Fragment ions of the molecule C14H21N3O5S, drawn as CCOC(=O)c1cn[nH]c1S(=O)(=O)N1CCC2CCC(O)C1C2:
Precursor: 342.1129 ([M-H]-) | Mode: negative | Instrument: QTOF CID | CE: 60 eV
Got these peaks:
<pre>
65.0152 (7.1%)
93.0101 (23.6%)
109.0048 (35.0%)
137.0355 (100.0%)
</pre>
CCS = 176.6
